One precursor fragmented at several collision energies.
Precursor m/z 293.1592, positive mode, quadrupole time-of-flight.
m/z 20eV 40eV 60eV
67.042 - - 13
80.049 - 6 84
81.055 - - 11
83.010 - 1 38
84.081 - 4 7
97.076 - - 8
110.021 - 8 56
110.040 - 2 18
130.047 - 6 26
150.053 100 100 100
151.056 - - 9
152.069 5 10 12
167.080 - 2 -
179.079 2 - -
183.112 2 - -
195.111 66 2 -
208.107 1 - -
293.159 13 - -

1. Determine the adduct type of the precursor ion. [M+H]+
2. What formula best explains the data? C12H19F3N4O
3. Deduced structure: CCc1nc(CN(C)C2CCN(CC(F)(F)F)C2)no1
